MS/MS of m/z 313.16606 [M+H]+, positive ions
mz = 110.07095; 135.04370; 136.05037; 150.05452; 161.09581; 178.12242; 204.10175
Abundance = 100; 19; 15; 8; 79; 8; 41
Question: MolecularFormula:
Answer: C17H20N4O2
Question: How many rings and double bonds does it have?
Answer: 10
Question: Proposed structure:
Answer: COc1ccc(C2CCCN2C(=O)Nc2ccnc(C)n2)cc1
Question: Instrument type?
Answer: Orbitrap ID-X
Question: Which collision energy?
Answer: 30% (normalized)
